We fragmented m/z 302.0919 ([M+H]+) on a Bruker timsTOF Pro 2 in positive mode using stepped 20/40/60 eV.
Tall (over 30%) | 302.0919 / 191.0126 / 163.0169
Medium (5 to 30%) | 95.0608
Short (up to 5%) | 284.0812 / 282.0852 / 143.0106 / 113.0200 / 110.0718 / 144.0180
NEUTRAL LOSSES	H2O (water) to 284.0812
FORMULA	C13H11F4N3O
SMILES	Cc1n[nH]c(C)c1NC(=O)c1ccc(F)c(C(F)(F)F)c1
NAME	N-(3,5-dimethyl-1H-pyrazol-4-yl)-4-fluoro-3-(trifluoromethyl)benzamide
